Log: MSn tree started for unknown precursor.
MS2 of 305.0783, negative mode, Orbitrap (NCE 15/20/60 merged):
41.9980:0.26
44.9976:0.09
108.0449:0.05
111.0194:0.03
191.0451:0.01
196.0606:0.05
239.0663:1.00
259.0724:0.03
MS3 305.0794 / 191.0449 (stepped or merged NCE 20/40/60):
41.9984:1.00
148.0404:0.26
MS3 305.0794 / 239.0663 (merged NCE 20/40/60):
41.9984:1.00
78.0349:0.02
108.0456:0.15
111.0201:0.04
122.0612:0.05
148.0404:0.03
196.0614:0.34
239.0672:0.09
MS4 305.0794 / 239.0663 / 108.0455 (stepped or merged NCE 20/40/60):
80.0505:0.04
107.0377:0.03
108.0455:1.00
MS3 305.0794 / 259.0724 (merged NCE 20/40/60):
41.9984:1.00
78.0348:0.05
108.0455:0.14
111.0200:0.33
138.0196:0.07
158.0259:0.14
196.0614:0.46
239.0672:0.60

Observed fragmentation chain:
C11H14FN2O7-, minus C2H7FO4 gives C9H7N2O3-
C11H14FN2O7-, minus CH3FO2 gives C10H11N2O5-
C11H14FN2O7-, minus CH2O2 gives C10H12FN2O5-
What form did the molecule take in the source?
[M+HCOO]-
Best-fit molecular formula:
C10H13FN2O5
Structure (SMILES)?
c1cn(C2OC(CO)C(O)C2(C)F)c(=O)[nH]c1=O
